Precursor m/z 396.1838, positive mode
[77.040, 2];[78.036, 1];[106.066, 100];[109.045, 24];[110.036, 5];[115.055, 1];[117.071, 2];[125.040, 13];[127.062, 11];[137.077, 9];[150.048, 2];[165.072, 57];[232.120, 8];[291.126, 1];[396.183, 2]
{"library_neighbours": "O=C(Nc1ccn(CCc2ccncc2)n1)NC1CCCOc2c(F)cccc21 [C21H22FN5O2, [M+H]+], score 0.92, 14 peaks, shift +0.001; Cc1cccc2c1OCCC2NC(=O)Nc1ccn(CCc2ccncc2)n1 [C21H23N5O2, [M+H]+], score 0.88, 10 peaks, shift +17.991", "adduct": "[M+H]+", "formula": "C21H22FN5O2", "groups": "urea, benzene ring, pyridine, pyrazole, aryl fluoride", "smiles": "O=C(Nc1ccn(CCc2ccncc2)n1)NC1CCCOc2cc(F)ccc21", "instrument": "Bruker timsTOF Pro 2", "collision_energy": "stepped 20/40/60 eV", "ccs": "183.9"}
